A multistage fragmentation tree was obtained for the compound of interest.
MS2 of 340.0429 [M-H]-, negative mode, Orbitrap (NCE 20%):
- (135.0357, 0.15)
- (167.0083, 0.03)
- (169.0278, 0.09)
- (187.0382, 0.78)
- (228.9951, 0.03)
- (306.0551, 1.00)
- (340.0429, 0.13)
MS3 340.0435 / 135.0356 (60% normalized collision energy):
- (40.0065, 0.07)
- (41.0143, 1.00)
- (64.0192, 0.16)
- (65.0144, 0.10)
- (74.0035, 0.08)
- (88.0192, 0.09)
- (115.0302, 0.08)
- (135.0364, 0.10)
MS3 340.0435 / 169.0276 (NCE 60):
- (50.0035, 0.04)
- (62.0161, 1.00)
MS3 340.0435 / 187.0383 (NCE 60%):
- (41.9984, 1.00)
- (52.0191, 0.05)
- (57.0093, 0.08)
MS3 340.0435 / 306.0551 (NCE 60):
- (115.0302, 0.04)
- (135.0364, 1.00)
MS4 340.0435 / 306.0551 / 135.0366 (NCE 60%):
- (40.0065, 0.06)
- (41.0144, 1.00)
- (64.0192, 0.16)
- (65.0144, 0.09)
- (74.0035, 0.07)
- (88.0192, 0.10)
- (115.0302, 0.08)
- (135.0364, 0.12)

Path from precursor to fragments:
C13H12ClFN5OS-, minus C7H6FNOS gives C6H6ClN4-
C13H12ClFN5OS-, minus C7H4FNS gives C6H8ClN4O-
C13H12ClFN5OS-, minus H2S gives C13H10ClFN5O-
FORMULA	C13H13ClFN5OS
SMILES	Cc1c(Cl)c(C(=O)NNC(=S)Nc2ccc(F)cc2)nn1C
